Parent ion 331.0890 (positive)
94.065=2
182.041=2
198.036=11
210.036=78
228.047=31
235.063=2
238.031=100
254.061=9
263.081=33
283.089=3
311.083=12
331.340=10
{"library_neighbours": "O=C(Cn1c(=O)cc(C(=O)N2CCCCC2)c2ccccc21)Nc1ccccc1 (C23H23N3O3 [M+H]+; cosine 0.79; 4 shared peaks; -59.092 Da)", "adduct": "[M+H]+", "formula": "C17H12F2N2O3", "groups": "amide, imide, benzene ring", "smiles": "O=C(CN1C(=O)c2ccccc2C(F)(F)C1=O)Nc1ccccc1", "instrument": "Orbitrap ID-X", "collision_energy": "15% (normalized)"}
